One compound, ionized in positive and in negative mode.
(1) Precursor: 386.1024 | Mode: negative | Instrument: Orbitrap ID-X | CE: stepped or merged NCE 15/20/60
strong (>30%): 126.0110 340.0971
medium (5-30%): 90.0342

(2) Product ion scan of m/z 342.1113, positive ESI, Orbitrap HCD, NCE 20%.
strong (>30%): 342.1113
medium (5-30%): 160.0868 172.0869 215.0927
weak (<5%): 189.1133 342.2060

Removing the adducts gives 341.1042 from 386.1024 as [M+HCOO]-; 341.1040 from 342.1113 as [M+H]+.
- What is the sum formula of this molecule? C17H16ClN5O
- Give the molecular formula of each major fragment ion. from the [M+HCOO]- precursor, 340.0971 C17H15ClN5O-, 126.0110 C6H5ClN-, 90.0342 C6H4N-
- Structure, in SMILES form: Cn1nc(-c2ccccn2)cc1CNC(=O)Nc1ccccc1Cl
